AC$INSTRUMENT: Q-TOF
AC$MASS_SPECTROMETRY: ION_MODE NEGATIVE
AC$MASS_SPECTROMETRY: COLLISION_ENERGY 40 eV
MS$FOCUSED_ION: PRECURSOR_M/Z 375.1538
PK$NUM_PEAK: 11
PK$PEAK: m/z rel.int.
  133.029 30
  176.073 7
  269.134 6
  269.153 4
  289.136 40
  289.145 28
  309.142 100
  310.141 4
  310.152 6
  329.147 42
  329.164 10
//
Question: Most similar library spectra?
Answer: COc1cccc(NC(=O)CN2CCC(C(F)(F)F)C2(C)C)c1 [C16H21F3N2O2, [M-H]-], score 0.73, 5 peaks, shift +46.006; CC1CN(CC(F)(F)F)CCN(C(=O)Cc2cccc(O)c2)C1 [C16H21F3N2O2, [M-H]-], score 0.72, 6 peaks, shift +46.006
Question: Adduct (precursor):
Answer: [M+HCOO]-
Question: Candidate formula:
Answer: C16H21F3N2O2
Question: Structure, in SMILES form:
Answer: CC1(C)CN(CC(F)(F)F)CCN1C(=O)Cc1cccc(O)c1
